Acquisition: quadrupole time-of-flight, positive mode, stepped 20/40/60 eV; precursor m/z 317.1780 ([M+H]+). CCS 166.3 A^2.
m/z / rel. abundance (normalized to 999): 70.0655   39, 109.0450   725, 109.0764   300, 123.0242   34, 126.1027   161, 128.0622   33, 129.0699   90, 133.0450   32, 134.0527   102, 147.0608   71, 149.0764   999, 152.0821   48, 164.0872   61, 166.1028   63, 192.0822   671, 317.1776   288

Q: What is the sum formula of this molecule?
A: C17H21FN4O
Q: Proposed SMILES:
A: Cn1cc(CCNC(=O)N2CCCC2c2ccc(F)cc2)cn1
